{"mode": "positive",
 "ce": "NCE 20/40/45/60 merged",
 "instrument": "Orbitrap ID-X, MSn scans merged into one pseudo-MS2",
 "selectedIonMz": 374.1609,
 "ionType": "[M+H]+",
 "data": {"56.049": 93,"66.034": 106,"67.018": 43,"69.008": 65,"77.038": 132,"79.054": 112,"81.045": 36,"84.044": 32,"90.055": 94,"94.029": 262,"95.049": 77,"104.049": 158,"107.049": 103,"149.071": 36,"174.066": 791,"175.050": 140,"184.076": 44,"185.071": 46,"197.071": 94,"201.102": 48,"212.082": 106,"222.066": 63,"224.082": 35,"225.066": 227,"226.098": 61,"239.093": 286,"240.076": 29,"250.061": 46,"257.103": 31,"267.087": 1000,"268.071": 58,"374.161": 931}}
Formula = C21H19N5O2
Fragments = 267.087 C14H11N4O2+; 239.093 C13H11N4O+; 104.049 C7H6N+
Smiles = Cc1ccc2oc(Nc3ncc(C(=O)Nc4ccccc4C)c(C)n3)nc2c1
